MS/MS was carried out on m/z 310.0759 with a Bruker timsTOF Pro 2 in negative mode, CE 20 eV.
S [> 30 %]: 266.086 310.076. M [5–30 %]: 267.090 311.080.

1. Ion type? [M-H]-
2. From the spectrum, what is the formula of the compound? C14H17NO5S
3. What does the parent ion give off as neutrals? CO2 (carbon dioxide) to 266.086
4. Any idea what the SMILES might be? O=C(O)C1CCCN(S(=O)(=O)c2cccc3c2OCC3)C1
5. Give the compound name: 1-(2,3-dihydro-1-benzofuran-7-sulfonyl)piperidine-3-carboxylic acid
